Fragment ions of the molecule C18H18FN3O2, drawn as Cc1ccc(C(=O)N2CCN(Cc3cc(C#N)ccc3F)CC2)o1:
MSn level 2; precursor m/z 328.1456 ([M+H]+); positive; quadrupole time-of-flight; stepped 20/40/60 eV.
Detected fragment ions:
    (109.029, 1000)
    (134.040, 60)
    (152.071, 54)
    (178.086, 28)
    (246.105, 22)
    (285.104, 85)
    (328.146, 272)
Collision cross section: 184.6
